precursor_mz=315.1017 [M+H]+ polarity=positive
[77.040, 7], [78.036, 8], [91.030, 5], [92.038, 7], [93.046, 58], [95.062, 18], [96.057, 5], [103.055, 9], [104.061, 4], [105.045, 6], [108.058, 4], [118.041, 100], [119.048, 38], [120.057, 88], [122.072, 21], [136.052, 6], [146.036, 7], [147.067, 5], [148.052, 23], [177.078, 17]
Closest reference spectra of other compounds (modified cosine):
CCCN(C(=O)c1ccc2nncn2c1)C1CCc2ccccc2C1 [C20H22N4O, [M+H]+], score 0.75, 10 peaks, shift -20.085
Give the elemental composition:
C16H15ClN4O
Major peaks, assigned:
177.078 C8H9N4O+, 147.067 C7H7N4+, 120.057 C6H6N3+, 103.055 C8H7+, 77.040 C6H5+
What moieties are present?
amide, benzene ring, pyridine, aryl chloride
Structure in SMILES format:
CC(c1ccc(Cl)cc1)N(C)C(=O)c1ccc2nncn2c1
Instrument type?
Bruker timsTOF Pro 2
CE:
60 eV
Collision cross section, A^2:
175.1
